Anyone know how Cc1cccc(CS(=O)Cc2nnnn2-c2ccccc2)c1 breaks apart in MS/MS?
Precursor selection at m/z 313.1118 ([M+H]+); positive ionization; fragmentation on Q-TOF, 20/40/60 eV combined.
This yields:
major (above 30% of base peak) | 105.0703 [C8H9+]
moderate (5-30%) | 77.0389 [C6H5+],79.0545 [C6H7+],103.0547 [C8H7+]
minor (below 5%) | 313.1128 [C16H17N4OS+]
Ion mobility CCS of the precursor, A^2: 173.4
